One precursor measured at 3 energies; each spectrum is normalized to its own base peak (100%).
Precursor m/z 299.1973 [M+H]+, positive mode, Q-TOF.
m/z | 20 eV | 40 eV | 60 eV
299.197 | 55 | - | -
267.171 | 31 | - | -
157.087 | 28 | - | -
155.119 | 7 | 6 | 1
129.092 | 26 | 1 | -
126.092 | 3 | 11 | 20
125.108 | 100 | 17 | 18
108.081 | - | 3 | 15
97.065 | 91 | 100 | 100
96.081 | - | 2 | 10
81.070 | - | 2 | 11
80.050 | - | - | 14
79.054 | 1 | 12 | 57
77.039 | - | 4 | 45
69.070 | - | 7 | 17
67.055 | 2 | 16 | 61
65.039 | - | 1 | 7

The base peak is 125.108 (C7H13N2+) when the collision energy is low and 97.065 (C6H9O+) when it is high.
FRAGMENTS: 267.171 C14H23N2O3+; 157.087 C8H13O3+; 129.092 C7H13O2+; 126.092 C7H12NO+; 125.108 C7H13N2+; 108.081 C7H10N+; 97.065 C6H9O+; 81.070 C6H9+
FORMULA: C15H26N2O4
NAME: 2-{1-[4-(methoxymethyl)oxane-4-carbonyl]piperidin-3-yl}acetamide
SMILES: COCC1(C(=O)N2CCCC(CC(N)=O)C2)CCOCC1
